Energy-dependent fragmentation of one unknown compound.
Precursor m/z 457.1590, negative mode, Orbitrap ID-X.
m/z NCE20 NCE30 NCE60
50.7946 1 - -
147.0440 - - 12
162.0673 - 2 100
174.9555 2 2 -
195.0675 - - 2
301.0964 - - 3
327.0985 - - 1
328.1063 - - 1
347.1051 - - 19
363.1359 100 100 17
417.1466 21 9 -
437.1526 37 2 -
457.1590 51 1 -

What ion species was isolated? [M-H]-. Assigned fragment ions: 437.1526 C22H19F2N6O2-; 417.1466 C22H18FN6O2-. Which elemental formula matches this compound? C22H21F3N6O2. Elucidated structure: C=CC(=O)Nc1cc(C)ccc1Nc1nc(Nc2cc(OC)ncc2C)ncc1C(F)(F)F.
